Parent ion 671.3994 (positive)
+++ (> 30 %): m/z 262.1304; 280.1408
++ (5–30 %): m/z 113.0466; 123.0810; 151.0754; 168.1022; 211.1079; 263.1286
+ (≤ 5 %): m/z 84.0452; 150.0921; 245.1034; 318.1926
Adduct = [2M+H]+
Formula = C16H25N5O3
Smiles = CC(C)(C)n1cnc(C(=O)NC2CCC(=O)NC2C2CCCO2)n1
Instrument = Bruker timsTOF Pro 2
Collision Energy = 60 eV
Ccs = 245.3
